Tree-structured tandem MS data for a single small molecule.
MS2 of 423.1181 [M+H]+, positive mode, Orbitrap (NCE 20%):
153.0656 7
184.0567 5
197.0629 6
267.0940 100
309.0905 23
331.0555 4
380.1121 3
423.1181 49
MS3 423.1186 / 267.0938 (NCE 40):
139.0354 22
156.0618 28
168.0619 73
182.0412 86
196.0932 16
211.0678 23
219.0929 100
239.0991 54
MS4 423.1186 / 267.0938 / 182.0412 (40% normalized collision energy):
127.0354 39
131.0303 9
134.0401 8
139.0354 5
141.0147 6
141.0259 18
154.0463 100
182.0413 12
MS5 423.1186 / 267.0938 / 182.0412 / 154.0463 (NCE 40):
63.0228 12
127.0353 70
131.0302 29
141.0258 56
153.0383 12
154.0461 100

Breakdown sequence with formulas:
C20H21F2N2O4S+, minus C7H8O2S gives C13H13F2N2O2+, minus C4H7NO gives C9H6F2NO+, minus CO gives C8H6F2N+
{"formula": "C20H20F2N2O4S", "smiles": "N1(CCCS(=O)(=O)c2ccc(C)cc2)C(=O)NC(C)(c2ccc(F)cc2F)C1=O"}
